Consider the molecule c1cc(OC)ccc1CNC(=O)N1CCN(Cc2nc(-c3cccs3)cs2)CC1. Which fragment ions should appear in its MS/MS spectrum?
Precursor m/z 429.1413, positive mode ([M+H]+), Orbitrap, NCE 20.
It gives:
[99.0913,6(C5H11N2+)  121.0643,25(C8H9O+)  266.0782,100(C12H16N3S2+)]
